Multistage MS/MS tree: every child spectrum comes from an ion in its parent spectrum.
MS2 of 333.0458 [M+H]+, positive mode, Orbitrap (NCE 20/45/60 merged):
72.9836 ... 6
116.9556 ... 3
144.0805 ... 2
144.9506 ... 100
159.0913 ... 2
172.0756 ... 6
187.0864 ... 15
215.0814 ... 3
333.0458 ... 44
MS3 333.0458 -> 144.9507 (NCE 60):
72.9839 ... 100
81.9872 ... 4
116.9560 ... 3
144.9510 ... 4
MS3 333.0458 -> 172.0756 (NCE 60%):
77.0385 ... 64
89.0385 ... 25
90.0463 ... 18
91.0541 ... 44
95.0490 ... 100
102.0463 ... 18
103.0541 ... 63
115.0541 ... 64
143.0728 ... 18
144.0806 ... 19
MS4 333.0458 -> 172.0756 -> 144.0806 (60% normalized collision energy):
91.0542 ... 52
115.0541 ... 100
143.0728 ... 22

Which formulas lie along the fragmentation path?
C16H14ClN2O2S+ -(C11H12N2O)-> C5H2ClOS+
C16H14ClN2O2S+ -(C5H4ClNOS)-> C11H10NO+ -(CO)-> C10H10N+
Which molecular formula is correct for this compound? C16H13ClN2O2S
Top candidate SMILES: Cc1coc(-c2cc(NC(=O)c3ccc(Cl)s3)ccc2C)n1
